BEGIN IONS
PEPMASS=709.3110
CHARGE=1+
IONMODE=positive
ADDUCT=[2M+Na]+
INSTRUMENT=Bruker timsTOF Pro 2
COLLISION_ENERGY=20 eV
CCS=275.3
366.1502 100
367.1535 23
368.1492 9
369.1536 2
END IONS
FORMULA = C20H25NO2S
RDBE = 9
